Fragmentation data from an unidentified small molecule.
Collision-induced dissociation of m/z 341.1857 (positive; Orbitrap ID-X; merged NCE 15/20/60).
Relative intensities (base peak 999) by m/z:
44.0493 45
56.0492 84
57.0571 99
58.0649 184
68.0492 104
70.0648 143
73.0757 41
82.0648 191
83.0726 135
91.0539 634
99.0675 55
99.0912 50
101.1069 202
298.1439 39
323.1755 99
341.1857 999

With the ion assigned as [M+H]+, the free molecule has mass 341.1857 - 1.0073 = 340.1784.
The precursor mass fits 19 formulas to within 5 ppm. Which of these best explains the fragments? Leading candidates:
C20H24N2O3 -0.8 ppm, 100%
C15H25ClN6O +1.7 ppm, 100%
C14H25N6O2P +2.2 ppm, 100%
C13H24N8OS -2.8 ppm, 100%
C17H25FN2O4 -4.2 ppm, 100%
Rather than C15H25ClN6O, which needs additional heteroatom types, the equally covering C20H24N2O3 is selected (-0.8 ppm, RDBE 10).
Annotated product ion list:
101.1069 C5H13N2+, loss of C15H12O3
91.0539 C7H7+, loss of C13H18N2O3; benzyl/tropylium
82.0648 C5H8N+, loss of C15H17NO3
70.0648 C4H8N+, loss of C16H17NO3
58.0649 C3H8N+, loss of C17H17NO3
Product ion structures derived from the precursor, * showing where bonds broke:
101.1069 *N1CCCNCC1
91.0539 *Cc1ccccc1
82.0648 *CCCNCC*
We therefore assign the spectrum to O=C(COc1ccc(OCc2ccccc2)cc1)N1CCCNCC1, a compound of formula C20H24N2O3.
